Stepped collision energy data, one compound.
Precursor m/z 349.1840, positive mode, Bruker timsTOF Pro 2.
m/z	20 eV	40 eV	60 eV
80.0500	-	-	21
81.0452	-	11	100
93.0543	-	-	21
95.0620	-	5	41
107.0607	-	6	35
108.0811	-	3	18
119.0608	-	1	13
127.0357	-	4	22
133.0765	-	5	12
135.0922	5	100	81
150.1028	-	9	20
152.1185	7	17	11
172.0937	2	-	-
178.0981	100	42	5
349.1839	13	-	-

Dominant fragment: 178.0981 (C9H12N3O+) at low energy, 81.0452 (C4H5N2+) at high energy.
Question: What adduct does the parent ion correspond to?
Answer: [M+H]+
Question: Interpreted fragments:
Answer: 178.0981 C9H12N3O+; 152.1185 C8H14N3+; 150.1028 C8H12N3+; 135.0922 C8H11N2+; 133.0765 C8H9N2+; 127.0357 C7H5F2+; 119.0608 C7H7N2+; 108.0811 C7H10N+
Question: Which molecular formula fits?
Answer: C18H22F2N4O
Question: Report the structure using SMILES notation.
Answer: CC(CNC(=O)N1CCC(c2ccn[nH]2)CC1)c1ccc(F)cc1F
